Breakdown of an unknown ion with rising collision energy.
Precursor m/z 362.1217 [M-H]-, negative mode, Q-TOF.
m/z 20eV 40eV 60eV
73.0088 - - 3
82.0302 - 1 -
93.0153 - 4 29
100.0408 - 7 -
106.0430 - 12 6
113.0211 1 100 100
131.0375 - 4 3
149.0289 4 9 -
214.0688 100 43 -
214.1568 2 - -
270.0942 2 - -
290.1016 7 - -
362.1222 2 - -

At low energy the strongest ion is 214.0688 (C10H10F2NO2-), but at high energy 113.0211 (C6H3F2-) outgrows it.
Key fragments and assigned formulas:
214.0688 C10H10F2NO2-; 113.0211 C6H3F2-; 106.0430 C7H6O-
Write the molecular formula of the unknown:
C19H19F2NO4
Identity:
3-{N-[(2,3-difluorophenyl)methyl]-2-(4-methoxyphenyl)acetamido}propanoic acid
SMILES:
COc1ccc(CC(=O)N(CCC(=O)O)Cc2cccc(F)c2F)cc1
